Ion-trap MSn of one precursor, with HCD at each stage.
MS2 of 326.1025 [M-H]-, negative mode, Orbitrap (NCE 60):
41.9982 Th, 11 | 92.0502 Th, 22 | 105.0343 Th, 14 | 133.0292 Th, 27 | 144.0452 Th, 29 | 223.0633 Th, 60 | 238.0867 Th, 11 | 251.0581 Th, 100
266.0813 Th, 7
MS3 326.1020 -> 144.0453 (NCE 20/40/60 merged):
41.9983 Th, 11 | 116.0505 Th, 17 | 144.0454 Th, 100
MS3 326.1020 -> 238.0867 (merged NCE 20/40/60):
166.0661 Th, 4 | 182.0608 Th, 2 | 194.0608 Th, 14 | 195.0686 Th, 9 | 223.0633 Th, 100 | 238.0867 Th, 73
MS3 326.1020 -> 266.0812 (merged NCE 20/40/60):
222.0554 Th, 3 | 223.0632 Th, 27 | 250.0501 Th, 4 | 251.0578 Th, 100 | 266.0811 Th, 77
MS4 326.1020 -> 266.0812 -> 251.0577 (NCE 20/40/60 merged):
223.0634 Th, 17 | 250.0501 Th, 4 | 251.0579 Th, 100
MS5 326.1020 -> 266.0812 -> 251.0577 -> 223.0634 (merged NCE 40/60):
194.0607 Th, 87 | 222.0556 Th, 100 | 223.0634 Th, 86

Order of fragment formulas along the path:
C18H16NO5- -(C9H10O4)-> C9H6NO-
C18H16NO5- -(C3H4O3)-> C15H12NO2-
C18H16NO5- -(C2H4O2)-> C16H12NO3- -(CH3)-> C15H9NO3- -(CO)-> C14H9NO2-
Predicted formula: C18H17NO5. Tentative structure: COc1ccc(C=CC(=O)Nc2ccccc2C(=O)O)cc1OC. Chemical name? tranilast.
